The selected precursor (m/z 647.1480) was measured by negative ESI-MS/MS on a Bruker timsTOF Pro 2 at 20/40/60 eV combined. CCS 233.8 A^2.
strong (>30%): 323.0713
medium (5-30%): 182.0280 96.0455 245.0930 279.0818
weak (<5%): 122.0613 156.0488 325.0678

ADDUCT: [2M-H]-
FORMULA: C14H16N2O5S
FRAGMENTS: 245.0930 C13H13N2O3-; 182.0280 C8H8NO2S-; 96.0455 C5H6NO-
SMILES: CC12CCC(=O)N1C(C(=O)NCc1ccc(C(=O)O)o1)CS2
